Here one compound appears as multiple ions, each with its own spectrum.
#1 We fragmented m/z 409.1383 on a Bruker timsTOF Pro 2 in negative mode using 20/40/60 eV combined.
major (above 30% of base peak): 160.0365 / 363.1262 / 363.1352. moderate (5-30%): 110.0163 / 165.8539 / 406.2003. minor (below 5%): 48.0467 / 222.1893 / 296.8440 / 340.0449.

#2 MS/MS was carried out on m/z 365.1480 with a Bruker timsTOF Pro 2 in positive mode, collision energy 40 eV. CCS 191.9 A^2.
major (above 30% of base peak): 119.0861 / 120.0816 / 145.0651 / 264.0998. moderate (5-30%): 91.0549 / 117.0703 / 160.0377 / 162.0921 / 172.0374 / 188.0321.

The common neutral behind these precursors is 364.1401 from 409.1383 as [M+HCOO]-; 364.1407 from 365.1480 as [M+H]+.
formula: C19H19F3N2O2
fragments: from the [M+HCOO]- precursor, 363.1352 C19H18F3N2O2-; 160.0365 C7H5F3N-
smiles: CC(=O)NC(CC(=O)Nc1ccc(C(F)(F)F)cc1)c1ccc(C)cc1
